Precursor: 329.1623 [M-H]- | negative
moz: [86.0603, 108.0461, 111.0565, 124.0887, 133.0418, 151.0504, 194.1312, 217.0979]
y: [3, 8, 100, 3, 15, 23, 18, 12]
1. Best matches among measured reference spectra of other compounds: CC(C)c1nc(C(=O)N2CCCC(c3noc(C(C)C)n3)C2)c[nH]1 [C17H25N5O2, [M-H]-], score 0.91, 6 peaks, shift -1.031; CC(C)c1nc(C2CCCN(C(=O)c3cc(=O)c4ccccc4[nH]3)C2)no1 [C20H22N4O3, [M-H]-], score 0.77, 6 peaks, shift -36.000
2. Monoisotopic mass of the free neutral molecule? 330.1692
3. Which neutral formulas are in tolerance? C17H22N4O3 (+1.2 ppm), C15H27N2O4P (-3.8 ppm), C15H21F3N4O (+8.6 ppm); 41 CHNOPSFCl formulas within 10 ppm
4. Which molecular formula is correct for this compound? C17H22N4O3
5. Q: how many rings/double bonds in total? 9
6. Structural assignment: Cc1ccc(C(=O)N2CCCC(c3noc(C(C)C)n3)C2)c(=O)[nH]1
7. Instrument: Bruker timsTOF Pro 2
8. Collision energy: 40 eV
9. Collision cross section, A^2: 186.6
